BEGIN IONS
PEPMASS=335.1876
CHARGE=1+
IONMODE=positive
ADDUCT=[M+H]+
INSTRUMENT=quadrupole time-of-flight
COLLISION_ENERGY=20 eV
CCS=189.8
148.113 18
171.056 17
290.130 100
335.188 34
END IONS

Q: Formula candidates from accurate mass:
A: C9H25ClF2N8O (-1.4 ppm), C18H27N2O2P (-2.1 ppm), C20H22N4O (+2.9 ppm), C18H32Cl2O (-8.1 ppm); 31 CHNOPSFCl formulas within 10 ppm
Q: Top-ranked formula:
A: C20H22N4O
Q: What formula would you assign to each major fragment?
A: 290.130 C18H16N3O+, 171.056 C10H7N2O+, 148.113 C10H14N+
Q: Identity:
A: N-[2-(dimethylamino)-1-phenylethyl]-4-(1H-pyrazol-1-yl)benzamide
Q: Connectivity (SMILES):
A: CN(C)CC(NC(=O)c1ccc(-n2cccn2)cc1)c1ccccc1
